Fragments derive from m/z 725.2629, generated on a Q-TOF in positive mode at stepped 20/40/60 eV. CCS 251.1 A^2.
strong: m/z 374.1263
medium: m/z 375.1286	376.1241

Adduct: [2M+Na]+
Formula: C15H21N5O3S
